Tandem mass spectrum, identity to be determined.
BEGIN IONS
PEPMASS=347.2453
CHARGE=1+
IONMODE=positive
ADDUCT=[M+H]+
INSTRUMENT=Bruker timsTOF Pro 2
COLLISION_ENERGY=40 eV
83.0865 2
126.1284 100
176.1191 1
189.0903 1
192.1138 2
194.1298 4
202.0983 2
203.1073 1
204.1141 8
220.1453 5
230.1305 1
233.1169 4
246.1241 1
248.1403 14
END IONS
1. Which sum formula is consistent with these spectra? C19H30N4O2
2. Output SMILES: Cc1nc(N2CCOCC2)ccc1NC(=O)C(C)N1C(C)CCC1C
